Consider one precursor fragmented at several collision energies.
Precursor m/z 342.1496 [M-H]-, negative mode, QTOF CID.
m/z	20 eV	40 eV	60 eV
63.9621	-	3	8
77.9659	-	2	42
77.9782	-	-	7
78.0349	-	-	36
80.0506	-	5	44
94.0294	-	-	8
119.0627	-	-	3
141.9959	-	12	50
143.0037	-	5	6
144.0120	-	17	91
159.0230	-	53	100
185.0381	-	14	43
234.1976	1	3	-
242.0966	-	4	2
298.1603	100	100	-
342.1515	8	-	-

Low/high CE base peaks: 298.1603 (C14H24N3O2S-) / 159.0230 (C5H7N2O2S-).
Fragments: 298.1603 C14H24N3O2S-; 185.0381 C7H9N2O2S-; 159.0230 C5H7N2O2S-; 144.0120 C5H6NO2S-; 141.9959 C5H4NO2S-; 80.0506 C5H6N-; 78.0349 C5H4N-; 77.9659 NO2S-
Formula: C15H25N3O4S
Smiles: CCCCN1CCC(NS(=O)(=O)c2cc(C(=O)O)n(C)c2)CC1
Name: 4-[(1-butylpiperidin-4-yl)sulfamoyl]-1-methyl-1H-pyrrole-2-carboxylic acid
